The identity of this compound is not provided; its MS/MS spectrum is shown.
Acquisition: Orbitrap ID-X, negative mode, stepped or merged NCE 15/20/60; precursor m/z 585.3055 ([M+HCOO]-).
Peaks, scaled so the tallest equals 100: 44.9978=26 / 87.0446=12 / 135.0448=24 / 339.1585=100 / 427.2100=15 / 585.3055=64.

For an [M+HCOO]- ion, the uncharged species has mass 585.3055 - 44.9982 = 540.3073 Da.
My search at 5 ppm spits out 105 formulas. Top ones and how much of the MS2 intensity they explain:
C29H36N10O -0.1 ppm, 100%
C27H44F4O6 -0.2 ppm, 100%
C32H44O7 -2.6 ppm, 100%
Fragment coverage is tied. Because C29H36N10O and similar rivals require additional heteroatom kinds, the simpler C32H44O7 is chosen (-2.6 ppm; RDBE 11).
Explained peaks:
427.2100 C25H31O6-, loss of C8H14O3
339.1585 C21H23O4-, loss of C12H22O5
135.0448 C8H7O2-, loss of C25H38O7
87.0446 C4H7O2-, loss of C29H38O7
44.9978 CHO2-, loss of C32H44O7
Pieces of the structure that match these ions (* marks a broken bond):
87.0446 *OC(=O)C(C)C
Identified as Ciclesonide (C32H44O7); SMILES: CC(C)C(=O)OCC(=O)C12OC(C3CCCCC3)OC1CC1C3CCC4=CC(=O)C=CC4(C)C3C(O)CC12C
Superclass/class: Lipids and lipid-like molecules > Steroids and steroid derivatives > Pregnane steroids
